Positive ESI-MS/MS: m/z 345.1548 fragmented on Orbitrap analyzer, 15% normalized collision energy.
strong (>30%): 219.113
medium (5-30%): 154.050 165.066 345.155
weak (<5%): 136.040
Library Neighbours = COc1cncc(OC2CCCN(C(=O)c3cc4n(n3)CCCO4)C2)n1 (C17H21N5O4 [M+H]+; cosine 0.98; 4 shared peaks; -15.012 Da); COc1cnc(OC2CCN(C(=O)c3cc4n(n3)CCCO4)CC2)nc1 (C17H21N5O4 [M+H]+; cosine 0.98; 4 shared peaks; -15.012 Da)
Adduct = [M+H]+
Neutral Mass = 344.1485
Formula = C17H20N4O4
Smiles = COc1nccnc1OC1CCCN(C(=O)c2cccn(C)c2=O)C1
